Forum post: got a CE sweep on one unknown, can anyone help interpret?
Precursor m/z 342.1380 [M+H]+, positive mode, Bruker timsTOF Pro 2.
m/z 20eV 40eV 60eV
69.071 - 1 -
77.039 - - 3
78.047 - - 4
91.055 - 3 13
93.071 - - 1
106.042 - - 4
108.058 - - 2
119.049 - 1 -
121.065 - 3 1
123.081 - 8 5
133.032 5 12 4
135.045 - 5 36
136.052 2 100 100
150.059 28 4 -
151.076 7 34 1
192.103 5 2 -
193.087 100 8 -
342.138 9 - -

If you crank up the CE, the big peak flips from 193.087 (C11H13O3+) to 136.052 (C8H8O2+).
Assigned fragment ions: 193.087 C11H13O3+; 151.076 C9H11O2+; 150.059 C5H12NO2S+; 136.052 C8H8O2+; 135.045 C8H7O2+; 133.032 C5H9O2S+; 91.055 C7H7+. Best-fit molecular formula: C16H23NO5S. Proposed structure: COc1cc(C)ccc1OCCC(=O)NC1(C)CCS(=O)(=O)C1.
